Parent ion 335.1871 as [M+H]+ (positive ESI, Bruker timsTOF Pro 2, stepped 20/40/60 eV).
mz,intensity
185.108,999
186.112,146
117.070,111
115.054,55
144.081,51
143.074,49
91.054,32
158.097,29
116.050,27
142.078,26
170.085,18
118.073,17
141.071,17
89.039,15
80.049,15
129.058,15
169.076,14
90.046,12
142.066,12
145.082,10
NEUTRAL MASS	334.1794
PRECURSOR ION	C20H23N4O+
FRAGMENTS	185.108 C12H13N2+, 91.054 C7H7+
DIAGNOSTIC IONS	91.054 = benzyl/tropylium
FORMULA	C20H22N4O
RDBE	12
GROUPS	amide, aniline nitrogen, benzene ring, pyrazole
SMILES	c1ccc(NCc2ccc(-n3nc(C)cc3C)cc2)c(C(=O)NC)c1
